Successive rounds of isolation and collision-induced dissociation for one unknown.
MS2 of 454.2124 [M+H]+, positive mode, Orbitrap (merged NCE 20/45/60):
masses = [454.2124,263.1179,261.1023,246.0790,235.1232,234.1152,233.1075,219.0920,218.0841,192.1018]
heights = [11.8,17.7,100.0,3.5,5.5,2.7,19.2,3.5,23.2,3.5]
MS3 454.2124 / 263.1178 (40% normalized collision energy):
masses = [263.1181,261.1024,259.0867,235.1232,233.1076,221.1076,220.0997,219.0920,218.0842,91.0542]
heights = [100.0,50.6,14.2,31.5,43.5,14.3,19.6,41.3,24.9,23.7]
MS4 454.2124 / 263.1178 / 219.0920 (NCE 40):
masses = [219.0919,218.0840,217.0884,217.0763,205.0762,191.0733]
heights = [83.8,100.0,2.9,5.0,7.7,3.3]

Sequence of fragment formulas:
C28H28N3O3+, minus C11H13NO2 gives C17H15N2O+, minus C2H4O gives C15H11N2+
Formula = C28H27N3O3
Smiles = COc1cc2c(cc1OC)CN(C(=O)C=Cc1c(-c3ccccc3)n(C)c3ncccc13)CC2
Name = SIS3 free base
